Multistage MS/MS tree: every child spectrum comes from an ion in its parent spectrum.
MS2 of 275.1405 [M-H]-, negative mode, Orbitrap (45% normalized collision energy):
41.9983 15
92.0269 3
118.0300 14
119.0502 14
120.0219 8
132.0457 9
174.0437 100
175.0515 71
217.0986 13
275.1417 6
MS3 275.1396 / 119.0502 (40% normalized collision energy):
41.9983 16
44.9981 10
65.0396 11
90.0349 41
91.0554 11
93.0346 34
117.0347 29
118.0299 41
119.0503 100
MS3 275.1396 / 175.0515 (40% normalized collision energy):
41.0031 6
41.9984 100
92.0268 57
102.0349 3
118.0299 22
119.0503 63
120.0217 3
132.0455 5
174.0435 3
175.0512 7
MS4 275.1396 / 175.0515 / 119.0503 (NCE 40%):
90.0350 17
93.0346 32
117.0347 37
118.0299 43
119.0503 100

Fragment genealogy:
C15H19N2O3-, minus C6H12O gives C9H7N2O2-, minus CN2O gives C8H7O-
{"formula": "C15H20N2O3", "smiles": "CC(C)(O)C(C)(C)NC(=O)Cc1noc2ccccc12"}
